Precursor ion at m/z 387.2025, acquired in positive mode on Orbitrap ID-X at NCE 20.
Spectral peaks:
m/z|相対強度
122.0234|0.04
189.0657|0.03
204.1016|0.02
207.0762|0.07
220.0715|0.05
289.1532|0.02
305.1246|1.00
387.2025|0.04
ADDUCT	[M+H]+
FORMULA	C20H26N4O4
SMILES	CCc1nnc(C2CC(O)CN2C(=O)c2ccnc(OC3CCCCC3)c2)o1
